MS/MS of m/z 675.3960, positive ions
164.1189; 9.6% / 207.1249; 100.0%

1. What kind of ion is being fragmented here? [2M+H]+
2. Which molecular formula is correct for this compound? C16H27N5OS
3. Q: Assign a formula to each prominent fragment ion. 207.1249 C10H15N4O+, 164.1189 C9H14N3+
4. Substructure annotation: urea, thioether
5. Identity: 2,6-dimethyl-N-(2-methyl-1-{5H,6H,7H-pyrrolo[2,1-c][1,2,4]triazol-3-yl}propyl)thiomorpholine-4-carboxamide
6. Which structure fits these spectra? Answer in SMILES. CC1CN(C(=O)NC(c2nnc3n2CCC3)C(C)C)CC(C)S1
7. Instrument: Bruker timsTOF Pro 2
8. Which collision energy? 60 eV
9. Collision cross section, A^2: 250.0
